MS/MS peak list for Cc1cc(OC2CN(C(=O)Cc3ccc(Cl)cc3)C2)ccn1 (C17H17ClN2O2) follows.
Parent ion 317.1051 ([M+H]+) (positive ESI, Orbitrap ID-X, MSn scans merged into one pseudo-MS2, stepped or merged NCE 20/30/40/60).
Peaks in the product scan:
MAJOR: [56.0494 [C3H6N+]; 110.0598 [C6H8NO+]; 317.1050 [C17H18ClN2O2+]]
MODERATE: [42.0338 [C2H4N+]; 89.0384 [C7H5+]; 125.0151 [C7H6Cl+]; 208.0523 [C11H11ClNO+]]
MINOR: [43.0178 [C2H3O+]; 67.0177 [C4H3O+]; 82.0649 [C5H8N+]; 98.9994; 112.0391 [C5H6NO2+]; 166.0418 [C9H9ClN+]; 178.0417 [C10H9ClN+]; 262.0628]
